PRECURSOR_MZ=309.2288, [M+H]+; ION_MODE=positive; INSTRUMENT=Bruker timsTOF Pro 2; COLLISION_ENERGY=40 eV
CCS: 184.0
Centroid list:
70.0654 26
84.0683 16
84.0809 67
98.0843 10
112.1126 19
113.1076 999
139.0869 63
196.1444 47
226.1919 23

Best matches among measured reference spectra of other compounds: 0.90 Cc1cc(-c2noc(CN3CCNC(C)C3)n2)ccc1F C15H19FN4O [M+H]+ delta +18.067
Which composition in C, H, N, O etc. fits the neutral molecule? C16H28N4O2
Interpret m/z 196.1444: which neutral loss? C6H11NO
Functional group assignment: amide; tertiary amine; urea; piperazine
Predicted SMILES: C=CCNC(=O)N1CCN(C(C)C(=O)NC2CCCC2)CC1
